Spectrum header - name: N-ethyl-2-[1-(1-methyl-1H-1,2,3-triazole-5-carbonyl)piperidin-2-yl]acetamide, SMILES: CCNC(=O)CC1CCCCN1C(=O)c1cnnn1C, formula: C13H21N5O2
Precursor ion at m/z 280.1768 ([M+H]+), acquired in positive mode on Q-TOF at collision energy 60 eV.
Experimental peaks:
77.0391	119
79.0551	123
80.0497	175
81.0575	99
81.0708	69
82.0294	269
82.0405	457
82.0661	104
84.0813	999
92.0510	50
93.0580	72
94.0660	312
108.0813	152
109.0890	102
110.0355	200
120.0800	50
121.0761	70
122.0847	185
124.0749	64
137.1075	94
